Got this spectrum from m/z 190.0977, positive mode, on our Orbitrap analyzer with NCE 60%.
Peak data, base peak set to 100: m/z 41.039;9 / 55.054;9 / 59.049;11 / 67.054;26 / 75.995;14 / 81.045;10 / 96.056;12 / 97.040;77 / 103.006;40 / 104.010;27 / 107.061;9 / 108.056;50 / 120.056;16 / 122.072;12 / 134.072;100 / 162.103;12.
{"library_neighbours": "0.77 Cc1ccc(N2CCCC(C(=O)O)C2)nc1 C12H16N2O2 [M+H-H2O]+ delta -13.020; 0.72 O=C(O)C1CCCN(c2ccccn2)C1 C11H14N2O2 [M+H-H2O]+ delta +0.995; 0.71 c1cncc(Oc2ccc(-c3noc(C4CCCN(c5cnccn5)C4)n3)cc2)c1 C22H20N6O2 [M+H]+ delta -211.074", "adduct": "[M+H-H2O]+", "neutral_mass": "207.1008", "formula": "C10H13N3O2", "fragments": "134.072 C7H8N3+, 120.056 C6H6N3+, 108.056 C5H6N3+, 96.056 C4H6N3+, 67.054 C5H7+", "groups": "carboxylic acid; piperidine; pyrimidine", "smiles": "O=C(O)C1CCCN(c2ncccn2)C1"}
